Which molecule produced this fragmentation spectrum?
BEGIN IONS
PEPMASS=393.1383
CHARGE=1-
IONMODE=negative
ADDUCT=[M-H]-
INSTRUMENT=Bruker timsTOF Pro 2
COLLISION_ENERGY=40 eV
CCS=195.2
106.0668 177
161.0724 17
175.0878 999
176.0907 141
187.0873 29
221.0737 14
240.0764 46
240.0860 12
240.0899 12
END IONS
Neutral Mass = 394.1463
Fragments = 240.0764 C13H10N3O2-; 175.0878 C10H11N2O-; 106.0668 C7H8N-
Formula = C21H22N4O2S
Smiles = Cc1cccc(NC(=O)C2CSCN2C(=O)Cc2cn3cccc(C)c3n2)c1
Name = 3-(2-{8-methylimidazo[1,2-a]pyridin-2-yl}acetyl)-N-(3-methylphenyl)-1,3-thiazolidine-4-carboxamide
